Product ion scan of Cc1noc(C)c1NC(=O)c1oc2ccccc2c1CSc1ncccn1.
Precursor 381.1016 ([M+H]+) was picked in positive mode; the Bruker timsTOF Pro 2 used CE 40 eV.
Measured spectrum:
BIG PEAKS, 30-100% at m/z 186.0556.
MID-SIZE PEAKS, 5-30% at m/z 228.0659; 241.0436; 210.0555; 168.0450.
SMALL PEAKS, 0-5% at m/z 236.0585; 131.0494.
Collision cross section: 191.5
